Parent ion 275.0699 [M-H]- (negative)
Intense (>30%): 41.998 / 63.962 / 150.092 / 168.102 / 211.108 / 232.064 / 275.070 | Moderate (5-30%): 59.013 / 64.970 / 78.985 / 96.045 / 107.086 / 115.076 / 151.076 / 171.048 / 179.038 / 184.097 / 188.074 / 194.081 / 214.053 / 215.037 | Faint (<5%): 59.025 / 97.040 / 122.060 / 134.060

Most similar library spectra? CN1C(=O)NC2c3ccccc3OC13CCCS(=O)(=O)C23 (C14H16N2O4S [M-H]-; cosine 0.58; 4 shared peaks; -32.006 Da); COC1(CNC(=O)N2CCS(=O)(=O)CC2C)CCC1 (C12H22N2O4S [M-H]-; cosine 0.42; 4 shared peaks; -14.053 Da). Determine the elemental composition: C10H16N2O5S. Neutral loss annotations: CHNO (isocyanic acid) to 232.064. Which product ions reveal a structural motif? 59.013 = acetate or sugar cross-ring ion; 41.998 = cyanate. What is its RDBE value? 4. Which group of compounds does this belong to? Organoheterocyclic compounds > Biotin and derivatives. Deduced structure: O=C(O)CCCCC1C2NC(=O)NC2CS1(=O)=O. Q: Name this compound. Biotin sulfone. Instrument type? Orbitrap ID-X. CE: merged NCE 20/30/60.
